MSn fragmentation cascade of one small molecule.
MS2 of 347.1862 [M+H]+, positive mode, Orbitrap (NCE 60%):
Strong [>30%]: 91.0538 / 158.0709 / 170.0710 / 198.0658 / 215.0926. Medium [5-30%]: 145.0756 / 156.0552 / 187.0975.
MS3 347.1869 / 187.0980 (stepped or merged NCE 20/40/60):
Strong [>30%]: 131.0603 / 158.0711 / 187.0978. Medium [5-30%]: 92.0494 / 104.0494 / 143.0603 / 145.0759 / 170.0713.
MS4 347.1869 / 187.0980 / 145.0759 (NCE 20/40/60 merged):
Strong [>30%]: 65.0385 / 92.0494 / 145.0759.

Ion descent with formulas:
C21H23N4O+, minus C11H12O gives C10H11N4+, minus CH2N2 gives C9H9N2+
FORMULA: C21H22N4O
SMILES: CC(CCc1ccccc1)N1CC(O)=C(c2nc3ccccc3[nH]2)C1=N
